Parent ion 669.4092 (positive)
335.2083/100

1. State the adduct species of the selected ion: [2M+H]+
2. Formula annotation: C17H26N4O3
3. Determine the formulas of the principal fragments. 335.2083 C17H27N4O3+
4. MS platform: Bruker timsTOF Pro 2
5. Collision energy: 20 eV
6. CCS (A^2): 263.3
